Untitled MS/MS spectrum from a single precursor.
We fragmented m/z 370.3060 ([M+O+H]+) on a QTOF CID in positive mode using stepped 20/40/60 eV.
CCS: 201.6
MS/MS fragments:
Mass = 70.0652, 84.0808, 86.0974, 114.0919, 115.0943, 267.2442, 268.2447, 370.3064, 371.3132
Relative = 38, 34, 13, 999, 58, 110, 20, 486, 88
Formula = C20H39N3O2
Name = N-{[(2S,3R)-2-tert-butyloxolan-3-yl]methyl}-1-[2-(morpholin-4-yl)ethyl]piperidin-4-amine
Smiles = CC(C)(C)C1OCCC1CNC1CCN(CCN2CCOCC2)CC1
